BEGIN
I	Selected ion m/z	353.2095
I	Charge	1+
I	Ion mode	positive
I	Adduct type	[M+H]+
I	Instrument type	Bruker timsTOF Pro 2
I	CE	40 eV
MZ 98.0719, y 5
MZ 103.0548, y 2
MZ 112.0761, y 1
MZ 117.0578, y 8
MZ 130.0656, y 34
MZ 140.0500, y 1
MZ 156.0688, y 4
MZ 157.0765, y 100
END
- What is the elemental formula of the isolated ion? C19H25N6O+
- Which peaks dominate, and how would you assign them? 157.0765 C10H9N2+; 156.0688 C10H8N2+; 98.0719 C4H8N3+
- What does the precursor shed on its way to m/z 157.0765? C9H16N4O
- Identify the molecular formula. C19H24N6O
- What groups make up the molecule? alcohol; tertiary amine; benzene ring; piperidine; pyrazole
- SMILES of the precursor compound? Cn1cnnc1CC1(O)CCCN(Cc2ccnn2-c2ccccc2)C1
